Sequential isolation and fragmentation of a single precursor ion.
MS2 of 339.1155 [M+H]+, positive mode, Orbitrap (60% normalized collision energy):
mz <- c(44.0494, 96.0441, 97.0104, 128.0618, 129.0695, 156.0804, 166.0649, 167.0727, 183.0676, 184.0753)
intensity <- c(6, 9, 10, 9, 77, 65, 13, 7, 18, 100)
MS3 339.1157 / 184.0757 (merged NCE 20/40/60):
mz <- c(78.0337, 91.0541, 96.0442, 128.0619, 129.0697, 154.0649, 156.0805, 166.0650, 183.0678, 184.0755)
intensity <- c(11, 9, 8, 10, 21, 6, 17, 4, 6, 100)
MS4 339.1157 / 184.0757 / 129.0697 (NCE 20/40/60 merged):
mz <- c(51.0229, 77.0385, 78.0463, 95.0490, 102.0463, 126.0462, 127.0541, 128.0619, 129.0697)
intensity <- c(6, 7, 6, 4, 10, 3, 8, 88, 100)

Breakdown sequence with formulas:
C19H19N2O2S+, minus C7H9NOS gives C12H10NO+, minus C2HNO gives C10H9+
Question: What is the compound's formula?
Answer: C19H18N2O2S
Question: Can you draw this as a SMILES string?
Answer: CN(Cc1cccnc1Oc1ccccc1)C(=O)Cc1cccs1
Question: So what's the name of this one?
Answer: N-METHYL-N-[(2-PHENOXYPYRIDIN-3-YL)METHYL]-2-(THIOPHEN-2-YL)ACETAMIDE
